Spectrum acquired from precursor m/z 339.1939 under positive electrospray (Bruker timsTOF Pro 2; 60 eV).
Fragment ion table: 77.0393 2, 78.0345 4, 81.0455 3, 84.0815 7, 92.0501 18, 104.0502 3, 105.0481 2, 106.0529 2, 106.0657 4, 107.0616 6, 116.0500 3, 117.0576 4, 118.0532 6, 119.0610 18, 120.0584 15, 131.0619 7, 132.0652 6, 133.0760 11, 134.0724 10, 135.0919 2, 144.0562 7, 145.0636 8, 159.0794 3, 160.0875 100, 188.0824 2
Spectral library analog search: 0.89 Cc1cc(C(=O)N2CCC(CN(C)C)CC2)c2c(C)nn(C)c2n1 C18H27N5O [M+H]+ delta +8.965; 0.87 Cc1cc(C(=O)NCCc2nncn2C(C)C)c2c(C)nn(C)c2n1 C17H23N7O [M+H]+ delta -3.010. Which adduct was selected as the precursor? [M+H]+. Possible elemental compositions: C20H25F3O (+2.6 ppm), C18H22N6O (+3.3 ppm), C13H28FN4O3P (-5.0 ppm), C17H29F3OS (-7.4 ppm), C12H27ClN6O3 (+9.8 ppm); 34 CHNOPSFCl formulas within 10 ppm. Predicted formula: C18H22N6O. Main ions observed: 160.0875 C9H10N3+, 144.0562 C8H6N3+, 134.0724 C7H8N3+, 133.0760 C8H9N2+, 131.0619 C8H7N2+, 119.0610 C7H7N2+, 92.0501 C6H6N+, 84.0815 C5H10N+. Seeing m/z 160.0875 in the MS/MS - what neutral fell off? C9H13N3O. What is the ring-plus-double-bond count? 11. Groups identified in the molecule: amide, pyridine, piperidine, imidazole, pyrazole. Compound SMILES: Cc1cc(C(=O)N2CCCCC2c2ncc[nH]2)c2c(C)nn(C)c2n1. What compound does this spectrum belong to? 2-(1H-imidazol-2-yl)-1-{1,3,6-trimethyl-1H-pyrazolo[3,4-b]pyridine-4-carbonyl}piperidine.
